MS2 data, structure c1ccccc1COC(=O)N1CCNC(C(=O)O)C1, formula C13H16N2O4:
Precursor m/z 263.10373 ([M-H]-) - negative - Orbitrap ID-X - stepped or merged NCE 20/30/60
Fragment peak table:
(41.99815,46) "CNO-"
(107.04988,4) "C7H7O-"
(111.05589,59) "C5H7N2O-"
(263.10357,100) "C13H15N2O4-"
